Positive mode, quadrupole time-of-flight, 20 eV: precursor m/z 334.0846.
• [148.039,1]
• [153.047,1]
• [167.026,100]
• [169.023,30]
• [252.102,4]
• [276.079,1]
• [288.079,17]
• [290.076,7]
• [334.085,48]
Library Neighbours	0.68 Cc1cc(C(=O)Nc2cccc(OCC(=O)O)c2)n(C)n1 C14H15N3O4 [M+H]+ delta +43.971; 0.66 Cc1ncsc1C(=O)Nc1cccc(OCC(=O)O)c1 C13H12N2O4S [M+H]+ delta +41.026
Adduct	[M+H]+
Formula	C17H16ClNO4
Neutral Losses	CH2O2 (formic acid (or H2O + CO)) to 288.079
Rdbe	10
Smiles	Cc1cc(Cl)c(C(=O)Nc2cccc(OCC(=O)O)c2)cc1C
